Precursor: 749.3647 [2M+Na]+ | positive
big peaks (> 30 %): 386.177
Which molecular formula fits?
C18H23F2N5O
Elemental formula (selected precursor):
C36H46F4N10NaO2+
MS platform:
Bruker timsTOF Pro 2
Which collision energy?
stepped 20/40/60 eV
CCS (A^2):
262.3
